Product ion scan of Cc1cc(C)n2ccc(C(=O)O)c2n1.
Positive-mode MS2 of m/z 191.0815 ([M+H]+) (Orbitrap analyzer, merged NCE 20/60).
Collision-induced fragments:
mz,intensity,formula
91.0539,118,
95.0488,108,
104.0491,109,
105.0444,191,
118.0648,104,
145.0758,131,C9H9N2+
173.0710,999,C10H9N2O+
191.0815,476,C10H11N2O2+
